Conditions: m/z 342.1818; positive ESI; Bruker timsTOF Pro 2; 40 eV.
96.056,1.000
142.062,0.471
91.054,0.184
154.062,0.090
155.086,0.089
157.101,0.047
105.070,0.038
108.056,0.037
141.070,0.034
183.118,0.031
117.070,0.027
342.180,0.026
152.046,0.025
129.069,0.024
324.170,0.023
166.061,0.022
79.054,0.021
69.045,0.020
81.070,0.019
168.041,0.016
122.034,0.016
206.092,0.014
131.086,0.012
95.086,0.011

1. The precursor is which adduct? [M+H]+
2. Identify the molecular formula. C19H23N3O3
3. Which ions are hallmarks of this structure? 91.054 = benzyl/tropylium
4. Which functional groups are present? carboxylic acid; amide; benzene ring; pyrazole
5. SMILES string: O=C(O)Cn1ccc(NC(=O)CC2CCC(c3ccccc3)CC2)n1
